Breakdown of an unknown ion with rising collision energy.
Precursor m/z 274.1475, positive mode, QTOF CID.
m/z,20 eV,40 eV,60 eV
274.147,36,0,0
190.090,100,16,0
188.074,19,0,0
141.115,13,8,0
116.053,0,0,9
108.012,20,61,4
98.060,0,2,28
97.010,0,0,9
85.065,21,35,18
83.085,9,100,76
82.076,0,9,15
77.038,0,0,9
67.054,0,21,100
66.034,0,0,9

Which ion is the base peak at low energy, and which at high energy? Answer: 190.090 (C8H16NO2S+) and 67.054 (C5H7+), respectively.
What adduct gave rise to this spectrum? [M+H]+
Major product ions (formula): 190.090 C8H16NO2S+, 188.074 C8H14NO2S+, 141.115 C8H15NO+, 108.012 C2H6NO2S+, 85.065 C5H9O+, 83.085 C6H11+, 67.054 C5H7+
Chemical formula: C13H23NO3S
Which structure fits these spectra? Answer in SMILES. CC1OCCC1S(=O)CC(=O)NC1CCCCC1
Which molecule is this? N-cyclohexyl-2-[(2-methyloxolan-3-yl)sulfinyl]acetamide
